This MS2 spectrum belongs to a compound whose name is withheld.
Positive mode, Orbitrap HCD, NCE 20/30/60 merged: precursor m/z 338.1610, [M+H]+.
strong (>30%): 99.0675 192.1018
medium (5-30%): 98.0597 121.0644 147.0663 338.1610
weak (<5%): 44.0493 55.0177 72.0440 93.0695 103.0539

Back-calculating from [M+H]+, 338.1610 - 1.0073 yields a neutral mass of 337.1537 Da.
Candidates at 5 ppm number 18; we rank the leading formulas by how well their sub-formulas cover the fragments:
C18H19N5O2 -0.4 ppm, 100%
C15H20FN5O3 -3.8 ppm, 100%
C9H21FN9O2P -0.8 ppm, 93%
C17H23NO6 +3.5 ppm, 93%
Rather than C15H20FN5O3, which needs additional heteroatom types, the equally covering C18H19N5O2 is selected (-0.4 ppm, RDBE 12).
Fragments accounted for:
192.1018 C11H14NO2+, loss of C7H6N4
147.0663 C7H7N4+, loss of C11H13NO2
121.0644 C8H9O+, loss of C10H11N5O
98.0597 C5H8NO+, loss of C13H12N4O
72.0440 C3H6NO+, loss of C15H14N4O
44.0493 C2H6N+, loss of C16H14N4O2
Pieces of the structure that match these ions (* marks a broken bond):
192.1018 *CCNC(=O)C(C)Oc1ccccc1
147.0663 *n1ccnc1-c1cnccn1
121.0644 *C(C)Oc1ccccc1
98.0597 *CCNC(=O)C(*)C
Compound: CC(Oc1ccccc1)C(=O)NCCn1ccnc1-c1cnccn1; Formula: C18H19N5O2
